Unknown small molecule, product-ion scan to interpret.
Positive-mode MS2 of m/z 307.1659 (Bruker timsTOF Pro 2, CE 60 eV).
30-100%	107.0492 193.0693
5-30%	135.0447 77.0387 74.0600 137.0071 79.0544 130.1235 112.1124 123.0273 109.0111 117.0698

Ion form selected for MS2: [M+H]+. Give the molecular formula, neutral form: C16H22N2O4. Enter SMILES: CCCC1CN(C(=O)NCc2ccc(C(=O)O)cc2)CCO1.
